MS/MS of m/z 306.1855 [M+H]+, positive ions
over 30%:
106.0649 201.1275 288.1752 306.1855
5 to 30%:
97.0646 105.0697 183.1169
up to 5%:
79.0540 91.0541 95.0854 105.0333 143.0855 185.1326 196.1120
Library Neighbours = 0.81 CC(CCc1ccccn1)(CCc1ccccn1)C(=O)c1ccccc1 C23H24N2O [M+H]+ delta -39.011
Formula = C21H23NO
Precursor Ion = C21H24NO+
Groups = ketone, secondary amine, benzene ring, pyrrolidine
Smiles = CC12CCCC(=O)C1C(c1ccccc1)NC2c1ccccc1
Instrument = Orbitrap ID-X
Collision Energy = 20% (normalized)
